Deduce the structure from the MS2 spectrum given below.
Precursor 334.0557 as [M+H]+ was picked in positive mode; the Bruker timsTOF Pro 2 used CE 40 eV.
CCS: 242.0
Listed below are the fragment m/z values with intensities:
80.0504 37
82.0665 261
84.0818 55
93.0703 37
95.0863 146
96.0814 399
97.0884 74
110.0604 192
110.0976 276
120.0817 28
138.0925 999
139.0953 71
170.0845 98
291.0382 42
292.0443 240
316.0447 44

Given [M+H]+, one obtains M = 334.0557 - 1.0073 = 333.0484 Da.
Allowing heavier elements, C15H16BrN3O fits at +2.2 ppm (RDBE 9).
Which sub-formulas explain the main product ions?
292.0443 C13H15BrN3+, loss of C2H2O
138.0925 C8H12NO+, loss of C7H5BrN2
110.0976 C7H12N+, loss of C8H5BrN2O
96.0814 C6H10N+, loss of C9H7BrN2O
82.0665 C5H8N+, loss of C10H9BrN2O
Pretty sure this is 5-bromo-2-[(3-oxo-octahydroindolizin-1-yl)amino]benzonitrile, C15H16BrN3O, SMILES N#Cc1cc(Br)ccc1NC1CC(=O)N2CCCCC12.
